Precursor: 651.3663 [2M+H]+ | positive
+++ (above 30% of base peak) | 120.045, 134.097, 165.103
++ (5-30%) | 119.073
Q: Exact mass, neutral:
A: 325.1790
Q: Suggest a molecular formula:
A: C19H23N3O2
Q: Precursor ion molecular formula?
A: C38H47N6O4+
Q: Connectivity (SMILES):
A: CCc1ccccc1NCC(=O)Nc1ccc(C(=O)N(C)C)cc1
Q: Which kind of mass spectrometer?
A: Bruker timsTOF Pro 2
Q: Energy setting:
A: 60 eV
Q: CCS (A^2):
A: 255.8
